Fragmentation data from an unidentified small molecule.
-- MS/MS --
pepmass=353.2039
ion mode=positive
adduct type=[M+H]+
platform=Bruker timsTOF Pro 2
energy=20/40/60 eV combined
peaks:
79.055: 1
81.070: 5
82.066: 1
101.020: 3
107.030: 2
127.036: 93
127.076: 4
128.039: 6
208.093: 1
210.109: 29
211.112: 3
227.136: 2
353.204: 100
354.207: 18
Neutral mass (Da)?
352.1962
Precursor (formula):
C19H27F2N2O2+
Fragment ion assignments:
210.109 C12H14F2N+, 127.036 C7H5F2+, 81.070 C6H9+
Peak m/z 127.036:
C7H5F2+
Loss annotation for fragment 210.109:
C7H13NO2
MolecularFormula:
C19H26F2N2O2
Calc. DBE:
7
What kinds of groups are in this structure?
amide, tertiary amine, benzene ring, piperidine, aryl fluoride
Proposed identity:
N-{1-[(3,4-difluorophenyl)methyl]piperidin-4-yl}-2-methyloxane-4-carboxamide
Q: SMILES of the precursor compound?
CC1CC(C(=O)NC2CCN(Cc3ccc(F)c(F)c3)CC2)CCO1
